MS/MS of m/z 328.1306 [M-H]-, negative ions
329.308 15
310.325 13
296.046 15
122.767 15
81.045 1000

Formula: C17H19N3O4
Fragments: 81.045 C4H5N2-
Smiles: Cc1cnn(CCC(=O)N2CCOc3ccccc3C2C(=O)O)c1
Instrument: Bruker timsTOF Pro 2
Collision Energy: 40 eV
Ccs: 268.8
